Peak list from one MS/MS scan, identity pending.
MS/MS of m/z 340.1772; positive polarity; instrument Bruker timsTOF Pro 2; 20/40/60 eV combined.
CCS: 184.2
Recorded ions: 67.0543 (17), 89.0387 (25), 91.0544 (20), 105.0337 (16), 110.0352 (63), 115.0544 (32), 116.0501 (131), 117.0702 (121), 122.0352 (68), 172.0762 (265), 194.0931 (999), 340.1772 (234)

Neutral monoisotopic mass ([M+H]+): 340.1772 - 1.0073 = 339.1699 Da
Only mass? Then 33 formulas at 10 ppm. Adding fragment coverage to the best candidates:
C18H21N5O2 +1.2 ppm, 100%
C15H22FN5O3 -2.2 ppm, 100%
C13H22ClN9 +3.7 ppm, 100%
C16H26N3O3P -3.7 ppm, 100%
Fragment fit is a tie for C18H21N5O2 and C13H22ClN9. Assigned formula C18H21N5O2 (+1.2 ppm, RDBE 11).
Product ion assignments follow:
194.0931 C9H12N3O2+, loss of C9H10N2
122.0352 C5H4N3O+, loss of C13H18N2O
116.0501 C8H6N+, loss of C10H16N4O2
110.0352 C4H4N3O+, loss of C14H18N2O
The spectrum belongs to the C18H21N5O2 compound CN(Cc1ccc(C#N)cc1)C(=O)Nc1ccnn1CC1CCOC1.
